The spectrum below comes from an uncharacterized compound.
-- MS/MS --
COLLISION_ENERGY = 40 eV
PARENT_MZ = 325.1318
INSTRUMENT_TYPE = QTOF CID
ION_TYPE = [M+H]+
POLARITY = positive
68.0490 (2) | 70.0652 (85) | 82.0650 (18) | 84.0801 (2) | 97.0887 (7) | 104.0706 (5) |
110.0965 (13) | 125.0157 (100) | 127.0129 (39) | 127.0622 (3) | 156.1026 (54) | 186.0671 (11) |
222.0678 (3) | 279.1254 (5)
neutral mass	324.1241
precursor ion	C16H22ClN2O3+
fragments	279.1254 C15H20ClN2O+; 156.1026 C8H14NO2+; 125.0157 C7H6Cl+; 110.0965 C7H12N+; 104.0706 C4H10NO2+; 97.0887 C6H11N+; 82.0650 C5H8N+; 70.0652 C4H8N+
neutral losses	CH2O2 (formic acid (or H2O + CO)) to 279.1254
diagnostic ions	125.0157 = chlorobenzyl
formula	C16H21ClN2O3
rdbe	7
groups	carboxylic acid, amide, tertiary amine, benzene ring, aryl chloride
smiles	CCN(CC(=O)O)C1CC(NC(=O)Cc2cccc(Cl)c2)C1
